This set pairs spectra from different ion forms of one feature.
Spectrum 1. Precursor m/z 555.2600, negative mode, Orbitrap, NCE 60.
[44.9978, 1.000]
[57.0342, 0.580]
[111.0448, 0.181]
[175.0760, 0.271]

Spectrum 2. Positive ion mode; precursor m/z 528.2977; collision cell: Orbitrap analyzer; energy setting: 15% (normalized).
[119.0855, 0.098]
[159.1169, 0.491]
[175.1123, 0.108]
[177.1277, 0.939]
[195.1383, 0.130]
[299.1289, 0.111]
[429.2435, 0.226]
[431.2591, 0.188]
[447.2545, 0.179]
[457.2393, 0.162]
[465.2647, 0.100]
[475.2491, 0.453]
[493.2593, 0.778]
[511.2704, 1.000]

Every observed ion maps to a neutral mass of 510.2618 from 555.2600 as [M+HCOO]-, 510.2639 from 528.2977 as [M+NH4]+.
FORMULA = C30H38O7
FRAGMENTS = from the [M+NH4]+ precursor, 511.2704 C30H39O7+, 493.2593 C30H37O6+, 475.2491 C30H35O5+, 177.1277 C12H17O+, 159.1169 C12H15+
CLASS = Lipids and lipid-like molecules > Prenol lipids
NP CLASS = Terpenoids > Sesquiterpenoids > Pseudoguaiane sesquiterpenoids
SMILES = C=C1C(=O)OC2CC(C)C3(O)C=C(C(C)=O)C4(CC3CC12)C(=O)OC1CC(C)C(CCC(C)=O)=CCC14
